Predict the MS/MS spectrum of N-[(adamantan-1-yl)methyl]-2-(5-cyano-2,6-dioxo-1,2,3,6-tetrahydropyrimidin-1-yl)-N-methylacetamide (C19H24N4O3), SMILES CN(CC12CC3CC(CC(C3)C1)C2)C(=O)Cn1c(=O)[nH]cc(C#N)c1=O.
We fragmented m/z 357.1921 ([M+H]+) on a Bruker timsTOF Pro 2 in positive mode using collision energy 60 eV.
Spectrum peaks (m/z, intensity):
peaks <- data.frame(mz = c(67.055, 77.039, 79.054, 80.013, 81.070, 91.054, 93.070, 95.086, 107.024, 107.086, 121.101, 149.133),
  int = c(145, 475, 610, 152, 631, 561, 1000, 177, 147, 654, 199, 420))
